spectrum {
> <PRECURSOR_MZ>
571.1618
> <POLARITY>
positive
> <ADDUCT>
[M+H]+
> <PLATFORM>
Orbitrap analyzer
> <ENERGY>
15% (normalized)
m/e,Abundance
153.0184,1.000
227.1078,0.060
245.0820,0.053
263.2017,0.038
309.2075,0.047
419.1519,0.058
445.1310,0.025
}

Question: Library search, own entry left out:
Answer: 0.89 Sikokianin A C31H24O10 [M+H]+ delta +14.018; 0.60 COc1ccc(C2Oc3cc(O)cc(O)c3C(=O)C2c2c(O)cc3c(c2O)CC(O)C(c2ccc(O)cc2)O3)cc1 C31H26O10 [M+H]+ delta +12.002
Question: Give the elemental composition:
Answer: C32H26O10
Question: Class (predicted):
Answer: Flavonoids / Biflavonoids and polyflavonoids
Question: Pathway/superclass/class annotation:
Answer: Shikimates and Phenylpropanoids / Flavonoids / Flavanones
Question: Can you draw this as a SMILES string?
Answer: c1cc(OC)ccc1C1Oc2cc(O)cc(O)c2C(=O)C1C1C(=O)c2c(O)cc(O)cc2OC1c1ccc(OC)cc1
Question: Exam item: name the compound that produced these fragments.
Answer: (-)-CHAMAEJASMENIN B
Question: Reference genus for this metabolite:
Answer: Stellera
